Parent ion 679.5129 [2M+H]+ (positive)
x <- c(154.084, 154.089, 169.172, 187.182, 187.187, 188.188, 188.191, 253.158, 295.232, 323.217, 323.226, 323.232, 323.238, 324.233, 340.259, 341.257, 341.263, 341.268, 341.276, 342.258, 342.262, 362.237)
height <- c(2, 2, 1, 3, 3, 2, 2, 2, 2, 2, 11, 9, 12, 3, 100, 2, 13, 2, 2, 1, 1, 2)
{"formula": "C18H33N3O3", "fragments": "340.259 C18H34N3O3+; 323.232 C18H31N2O3+", "smiles": "CC(C)(C)C(O)CN1CCN(C(=O)C2CCC(C(N)=O)CC2)CC1", "instrument": "Bruker timsTOF Pro 2", "collision_energy": "stepped 20/40/60 eV", "ccs": "275.4"}
